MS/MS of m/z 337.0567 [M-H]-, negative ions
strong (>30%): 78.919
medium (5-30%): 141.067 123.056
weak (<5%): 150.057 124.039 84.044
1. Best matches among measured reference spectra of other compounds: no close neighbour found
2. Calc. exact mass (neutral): 338.0630
3. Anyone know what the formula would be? C15H19BrN2O2
4. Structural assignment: CC(Cc1ccc(Br)cc1)NC(=O)CNC(=O)C1CC1
5. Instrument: Bruker timsTOF Pro 2
6. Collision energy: 40 eV
7. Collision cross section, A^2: 177.6
